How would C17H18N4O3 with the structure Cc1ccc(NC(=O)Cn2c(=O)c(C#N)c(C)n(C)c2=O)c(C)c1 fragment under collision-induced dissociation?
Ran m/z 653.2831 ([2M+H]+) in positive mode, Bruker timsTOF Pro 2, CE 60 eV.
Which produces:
121.0394[0.09] [C6H5N2O+]|166.0616[0.08] [C7H8N3O2+]|178.0618[1.00] [C8H8N3O2+]|206.0564[0.18] [C9H8N3O3+]
CCS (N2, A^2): 240.9
